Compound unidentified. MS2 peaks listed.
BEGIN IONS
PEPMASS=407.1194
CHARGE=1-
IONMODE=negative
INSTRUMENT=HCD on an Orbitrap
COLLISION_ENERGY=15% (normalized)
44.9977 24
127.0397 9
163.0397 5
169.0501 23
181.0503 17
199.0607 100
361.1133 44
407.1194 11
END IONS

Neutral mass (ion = [M+HCOO]-): 407.1194 - 44.9982 = 362.1212 Da.
Q: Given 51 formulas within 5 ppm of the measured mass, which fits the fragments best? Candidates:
C15H22O10 -0.3 ppm, 100%
C10H19N8O5P -1.1 ppm, 100%
C16H26O5S2 -2.7 ppm, 100%
Candidate C15H22O10 preferred (-0.3 ppm, RDBE 5); candidates such as C16H26O5S2 achieve the same coverage only with more heteroatom kinds.
Fragment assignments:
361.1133 C15H21O10-, loss of formic acid from the adduct (CH2O2)
199.0607 C9H11O5-, loss of C7H12O7
181.0503 C9H9O4-, loss of C7H14O8
169.0501 C8H9O4-, loss of C8H14O8
163.0397 C9H7O3-, loss of C7H16O9
127.0397 C6H7O3-, loss of C10H16O9
44.9977 CHO2-, loss of C15H22O10
Cleavage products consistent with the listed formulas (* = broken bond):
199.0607 *OC1OC=CC2C(O)C3OC3(CO)C12
181.0503 *C1OC=CC2C(O)C3OC3(CO)C12
127.0397 *C1C(O)C2OC2(CO)C1*
What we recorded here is Catalpol, with formula C15H22O10 and SMILES OCC1OC(OC2OC=CC3C(O)C4OC4(CO)C23)C(O)C(O)C1O.
Predicted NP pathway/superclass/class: Terpenoids; Monoterpenoids
Occurrence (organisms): Rehmannia glutinosa, Argylia radiata and others
